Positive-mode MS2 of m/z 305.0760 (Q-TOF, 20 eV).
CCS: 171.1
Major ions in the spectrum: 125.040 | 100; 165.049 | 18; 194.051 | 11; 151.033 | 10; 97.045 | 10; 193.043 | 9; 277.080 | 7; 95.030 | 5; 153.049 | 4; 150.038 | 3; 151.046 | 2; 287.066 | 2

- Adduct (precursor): [M+H]+
- Neutral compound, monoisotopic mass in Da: 304.0682
- Annotate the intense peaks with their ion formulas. 277.080 C14H14FN2OS+; 194.051 C9H10N2OS+; 193.043 C9H9N2OS+; 151.033 C7H7N2S+; 125.040 C7H6FO+; 97.045 C6H6F+; 95.030 C6H4F+
- The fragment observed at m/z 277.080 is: C14H14FN2OS+
- Which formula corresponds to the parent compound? C15H13FN2O2S
- SMILES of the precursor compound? Cc1sc(NC(=O)COc2ccc(F)cc2)c(C#N)c1C
